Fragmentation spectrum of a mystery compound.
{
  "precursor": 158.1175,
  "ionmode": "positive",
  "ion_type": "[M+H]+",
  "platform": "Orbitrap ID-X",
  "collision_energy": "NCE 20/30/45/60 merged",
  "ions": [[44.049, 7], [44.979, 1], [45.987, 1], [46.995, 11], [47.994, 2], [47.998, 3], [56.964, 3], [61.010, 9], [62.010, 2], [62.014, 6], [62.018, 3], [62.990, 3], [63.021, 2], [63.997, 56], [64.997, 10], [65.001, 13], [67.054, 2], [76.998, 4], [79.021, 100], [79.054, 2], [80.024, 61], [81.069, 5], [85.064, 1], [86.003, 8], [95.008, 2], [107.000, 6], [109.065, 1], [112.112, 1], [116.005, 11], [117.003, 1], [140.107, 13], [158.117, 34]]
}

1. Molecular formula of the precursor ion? C8H16NO2+
2. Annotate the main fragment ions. 140.107 C8H14NO+; 81.069 C6H9+; 44.049 C2H6N+
3. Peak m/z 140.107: C8H14NO+
4. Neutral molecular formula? C8H15NO2
5. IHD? 2
6. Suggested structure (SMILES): CN1CCCC1CCC(=O)O
7. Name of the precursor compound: 3-(1-methylpyrrolidin-2-yl)propanoic acid
